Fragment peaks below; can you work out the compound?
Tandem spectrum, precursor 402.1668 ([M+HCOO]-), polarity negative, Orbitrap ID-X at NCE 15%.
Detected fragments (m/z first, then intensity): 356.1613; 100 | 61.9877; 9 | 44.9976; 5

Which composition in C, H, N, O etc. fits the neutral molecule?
C19H23N3O4
Propose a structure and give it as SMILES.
COc1ccccc1-c1nn(C)cc1C(=O)NC1CCC(C(=O)O)CC1
